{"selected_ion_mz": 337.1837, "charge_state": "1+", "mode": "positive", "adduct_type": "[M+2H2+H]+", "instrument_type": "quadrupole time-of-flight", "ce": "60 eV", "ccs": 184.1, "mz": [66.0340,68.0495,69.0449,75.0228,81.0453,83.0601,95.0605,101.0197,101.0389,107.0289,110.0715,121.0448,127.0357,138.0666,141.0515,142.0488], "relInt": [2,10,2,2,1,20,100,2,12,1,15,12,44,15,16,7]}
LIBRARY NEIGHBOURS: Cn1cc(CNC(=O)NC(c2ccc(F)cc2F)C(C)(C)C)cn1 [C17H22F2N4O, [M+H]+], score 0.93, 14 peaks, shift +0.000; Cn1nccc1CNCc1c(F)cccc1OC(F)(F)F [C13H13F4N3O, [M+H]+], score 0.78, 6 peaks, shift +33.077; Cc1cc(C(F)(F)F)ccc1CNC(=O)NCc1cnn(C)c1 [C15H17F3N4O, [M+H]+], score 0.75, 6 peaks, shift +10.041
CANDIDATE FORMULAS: C17H18F2N4O (+0.8 ppm), C13H23F3O6 (+1.4 ppm), C10H25ClN4O6 (-3.4 ppm), C13H24ClF3N2O2 (-8.2 ppm), C14H28ClF2O2P (-9.7 ppm); 52 CHNOPSFCl formulas within 10 ppm
FORMULA: C17H18F2N4O
FRAGMENTS: 138.0666 C6H8N3O+, 110.0715 C5H8N3+, 95.0605 C5H7N2+
SMILES: O=C(c1c[nH]nc1-c1c(F)cccc1F)N1CCN2CCC1CC2
